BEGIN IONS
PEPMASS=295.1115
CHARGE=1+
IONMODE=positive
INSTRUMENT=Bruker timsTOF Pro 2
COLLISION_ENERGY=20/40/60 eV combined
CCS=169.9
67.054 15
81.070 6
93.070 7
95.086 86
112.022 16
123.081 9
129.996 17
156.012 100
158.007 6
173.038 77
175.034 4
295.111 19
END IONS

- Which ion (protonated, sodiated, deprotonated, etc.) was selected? [M+H]+
- Which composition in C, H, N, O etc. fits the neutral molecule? C14H18N2O3S
- Proposed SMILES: CC(NC(=O)CC1=CCCCC1)c1ncc(C(=O)O)s1
